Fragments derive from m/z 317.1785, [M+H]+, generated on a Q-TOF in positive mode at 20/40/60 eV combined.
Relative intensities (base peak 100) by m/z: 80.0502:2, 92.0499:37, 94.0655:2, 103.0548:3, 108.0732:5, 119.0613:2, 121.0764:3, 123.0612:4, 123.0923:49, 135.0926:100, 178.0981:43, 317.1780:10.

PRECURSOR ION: C17H22FN4O+
FORMULA: C17H21FN4O
SMILES: CC(NC(=O)NCc1cccnc1N(C)C)c1ccc(F)cc1
